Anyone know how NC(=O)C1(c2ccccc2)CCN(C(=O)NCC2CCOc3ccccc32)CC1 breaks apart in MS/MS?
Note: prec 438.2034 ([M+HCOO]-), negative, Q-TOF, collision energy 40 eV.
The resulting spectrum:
109.0379 2
133.0671 14 C9H9O-
144.0556 2
145.0655 100 C10H9O-
160.1117 25 C11H14N-
203.1160 4
229.1150 16
231.0820 2
246.2113 2
349.1927 12 C22H25N2O2-
349.1986 17
